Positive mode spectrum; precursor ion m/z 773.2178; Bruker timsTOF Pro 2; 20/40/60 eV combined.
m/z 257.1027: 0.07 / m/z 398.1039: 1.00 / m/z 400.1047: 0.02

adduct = [2M+Na]+
neutral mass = 375.1140
formula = C19H21NO5S
fragments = 398.1039 C19H21NNaO5S+
